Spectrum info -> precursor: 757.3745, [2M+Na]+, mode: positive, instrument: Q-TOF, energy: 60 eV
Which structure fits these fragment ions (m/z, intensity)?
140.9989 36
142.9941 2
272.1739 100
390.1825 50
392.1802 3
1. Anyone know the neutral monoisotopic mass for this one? 367.1930
2. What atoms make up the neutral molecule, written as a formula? C18H29N3O3S
3. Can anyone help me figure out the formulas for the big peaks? 390.1825 C18H29N3NaO3S+, 272.1739 C14H23N3NaO+, 140.9989 C4H6NaO2S+
4. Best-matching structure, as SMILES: Cc1cc(NC(=O)CCCC2CCCCC2)n(C2CCS(=O)(=O)C2)n1
